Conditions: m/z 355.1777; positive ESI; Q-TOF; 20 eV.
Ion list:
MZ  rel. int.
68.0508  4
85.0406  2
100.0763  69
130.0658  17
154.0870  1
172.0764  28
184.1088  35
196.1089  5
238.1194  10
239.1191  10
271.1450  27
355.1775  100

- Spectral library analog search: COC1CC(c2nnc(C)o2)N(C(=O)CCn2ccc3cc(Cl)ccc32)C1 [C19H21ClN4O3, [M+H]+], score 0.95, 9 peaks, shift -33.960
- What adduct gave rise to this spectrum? [M+H]+
- Exact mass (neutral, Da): 354.1692
- Candidate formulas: C18H27ClN2O3 (-1.7 ppm), C15H30O7S (-2.3 ppm), C19H22N4O3 (+3.5 ppm), C12H27FN6OS2 (+9.2 ppm); 51 CHNOPSFCl formulas within 10 ppm
- Which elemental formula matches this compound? C19H22N4O3
- Top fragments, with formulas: 271.1450 C16H19N2O2+, 239.1191 C15H15N2O+, 238.1194 C11H16N3O3+, 196.1089 C9H14N3O2+, 184.1088 C8H14N3O2+, 172.0764 C11H10NO+, 130.0658 C9H8N+, 100.0763 C5H10NO+
- Structure, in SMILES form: COC1CC(c2nnc(C)o2)N(C(=O)CCn2ccc3ccccc32)C1
